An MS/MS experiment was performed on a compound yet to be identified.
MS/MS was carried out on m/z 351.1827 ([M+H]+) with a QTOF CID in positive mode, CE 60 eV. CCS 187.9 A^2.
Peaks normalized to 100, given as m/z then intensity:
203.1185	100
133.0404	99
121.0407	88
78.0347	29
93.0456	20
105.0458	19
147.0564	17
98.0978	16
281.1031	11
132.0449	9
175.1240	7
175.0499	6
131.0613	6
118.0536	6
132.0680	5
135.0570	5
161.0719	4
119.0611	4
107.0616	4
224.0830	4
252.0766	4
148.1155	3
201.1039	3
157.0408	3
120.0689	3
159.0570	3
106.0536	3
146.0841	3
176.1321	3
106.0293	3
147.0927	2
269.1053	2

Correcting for [M+H]+, the parent compound comes out at 351.1827 - 1.0073 = 350.1754 Da.
Mass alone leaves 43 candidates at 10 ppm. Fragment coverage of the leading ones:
C17H23FN4O3 0.0 ppm, 93%
C20H22N4O2 +3.3 ppm, 97%
C15H23ClN8 +5.7 ppm, 97%
C17H26N4O2S -6.3 ppm, 94%
C13H19FN10O +7.7 ppm, 96%
No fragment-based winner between C20H22N4O2 and C15H23ClN8; C20H22N4O2 is assigned (+3.3 ppm, RDBE 12).
Fragment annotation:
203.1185 C12H15N2O+, loss of C8H8N2O
133.0404 C7H5N2O+, loss of C13H18N2O
121.0407 C6H5N2O+, loss of C14H18N2O
93.0456 C5H5N2+, loss of C15H18N2O2
78.0347 C5H4N+, loss of C15H19N3O2
It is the C20H22N4O2 compound drawn as O=C(Nc1ccc2c(c1)C(=O)NC2)c1ccc(N2CCCCCC2)nc1.
